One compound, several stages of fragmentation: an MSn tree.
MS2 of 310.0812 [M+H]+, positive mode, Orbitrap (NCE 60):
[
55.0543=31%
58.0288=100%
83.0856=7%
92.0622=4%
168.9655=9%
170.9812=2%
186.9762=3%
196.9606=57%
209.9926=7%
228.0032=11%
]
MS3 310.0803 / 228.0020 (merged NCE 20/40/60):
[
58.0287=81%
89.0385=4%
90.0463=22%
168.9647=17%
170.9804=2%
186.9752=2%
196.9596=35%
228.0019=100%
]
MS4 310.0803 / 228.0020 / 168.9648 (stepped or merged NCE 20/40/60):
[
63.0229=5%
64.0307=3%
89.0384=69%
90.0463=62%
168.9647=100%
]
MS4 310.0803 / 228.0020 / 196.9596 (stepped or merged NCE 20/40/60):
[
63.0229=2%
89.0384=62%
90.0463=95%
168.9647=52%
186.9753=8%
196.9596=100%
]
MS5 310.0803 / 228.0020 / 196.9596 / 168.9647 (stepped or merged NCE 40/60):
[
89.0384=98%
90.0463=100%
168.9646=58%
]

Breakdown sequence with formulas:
C15H21BrNO+, minus C6H10 gives C9H11BrNO+, minus C2H5NO gives C7H6Br+
C15H21BrNO+, minus C6H10 gives C9H11BrNO+, minus CH5N gives C8H6BrO+, minus CO gives C7H6Br+
Determine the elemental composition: C15H20BrNO
Tentative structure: Cc1ccc(C(=O)N(C)C2CCCCC2)cc1Br
